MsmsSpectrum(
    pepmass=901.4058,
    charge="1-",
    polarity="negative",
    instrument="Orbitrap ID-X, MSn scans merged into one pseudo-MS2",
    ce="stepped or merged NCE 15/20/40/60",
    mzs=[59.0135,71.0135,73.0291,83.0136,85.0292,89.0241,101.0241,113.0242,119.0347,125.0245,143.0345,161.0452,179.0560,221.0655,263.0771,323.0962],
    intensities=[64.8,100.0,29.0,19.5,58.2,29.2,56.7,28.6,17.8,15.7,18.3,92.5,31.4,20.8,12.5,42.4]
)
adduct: [M+HCOO]-
neutral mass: 856.4093
precursor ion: C43H65O20-
formula: C42H64O18
np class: Terpenoids; Steroids
smiles: C=C1C(C2=CC(=O)OC2)CCC2(O)C1CC1C2CCC2CC(OC3OC(C)C(OC4OC(COC5OC(CO)C(O)C(O)C5O)C(O)C(O)C4O)C(OC)C3O)CCC21C
